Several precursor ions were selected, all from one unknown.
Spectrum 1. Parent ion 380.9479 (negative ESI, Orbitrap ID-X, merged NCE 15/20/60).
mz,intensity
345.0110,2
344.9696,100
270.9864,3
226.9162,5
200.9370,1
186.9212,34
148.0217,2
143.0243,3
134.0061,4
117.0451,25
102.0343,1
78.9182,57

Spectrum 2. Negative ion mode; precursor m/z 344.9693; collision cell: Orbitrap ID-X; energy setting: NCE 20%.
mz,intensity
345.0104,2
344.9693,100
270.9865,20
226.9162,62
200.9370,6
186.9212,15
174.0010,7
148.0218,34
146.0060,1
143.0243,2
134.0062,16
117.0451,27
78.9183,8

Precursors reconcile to 345.9785 from 380.9479 as [M+Cl]-; 345.9766 from 344.9693 as [M-H]-.
Question: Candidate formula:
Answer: C15H11BrN2OS
Question: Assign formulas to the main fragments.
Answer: from the [M-H]- precursor, 226.9162 C8H4BrOS-; 186.9212 C6H4BrS-; 148.0218 C8H6NS-; 134.0062 C7H4NS-; 117.0451 C7H5N2-
Question: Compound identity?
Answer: 2-[(4-bromophenyl)sulfanyl]-N-(4-cyanophenyl)acetamide
Question: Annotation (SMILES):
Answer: c1(C#N)ccc(NC(=O)CSc2ccc(Br)cc2)cc1
